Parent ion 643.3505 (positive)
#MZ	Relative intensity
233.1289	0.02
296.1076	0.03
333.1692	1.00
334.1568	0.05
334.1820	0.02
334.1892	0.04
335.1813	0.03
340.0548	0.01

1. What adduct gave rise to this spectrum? [2M+Na]+
2. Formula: C18H22N4O
3. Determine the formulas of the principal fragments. 333.1692 C18H22N4NaO+
4. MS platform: Bruker timsTOF Pro 2
5. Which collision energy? stepped 20/40/60 eV
6. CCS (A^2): 243.0
